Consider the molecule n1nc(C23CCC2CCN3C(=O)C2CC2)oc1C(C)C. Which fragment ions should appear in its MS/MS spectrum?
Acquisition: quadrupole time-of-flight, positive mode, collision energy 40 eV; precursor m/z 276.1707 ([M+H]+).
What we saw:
              Mass Relative intensity
=====================================
            69.034                 21
            82.065                 35
            96.081                100
           121.077                 15
           127.087                  9
           138.103                 36
           180.114                  6
           208.145                  5
